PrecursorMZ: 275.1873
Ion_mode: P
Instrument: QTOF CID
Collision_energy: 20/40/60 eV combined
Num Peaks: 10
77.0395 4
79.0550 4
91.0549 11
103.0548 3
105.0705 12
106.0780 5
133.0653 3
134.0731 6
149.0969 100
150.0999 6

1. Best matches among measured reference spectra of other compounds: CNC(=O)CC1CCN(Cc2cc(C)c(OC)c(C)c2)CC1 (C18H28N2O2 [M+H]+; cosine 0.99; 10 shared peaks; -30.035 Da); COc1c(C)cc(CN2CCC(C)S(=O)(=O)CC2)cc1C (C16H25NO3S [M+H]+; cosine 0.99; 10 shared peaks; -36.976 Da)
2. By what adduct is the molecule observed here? [M+H]+
3. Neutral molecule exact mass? 274.1794
4. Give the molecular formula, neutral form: C15H22N4O
5. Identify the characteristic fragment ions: 91.0549 = benzyl/tropylium; 77.0395 = phenyl
6. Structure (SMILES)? COc1c(C)cc(CN(C)Cc2cn(C)nn2)cc1C
7. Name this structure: [(4-methoxy-3,5-dimethylphenyl)methyl](methyl)[(1-methyl-1H-1,2,3-triazol-4-yl)methyl]amine
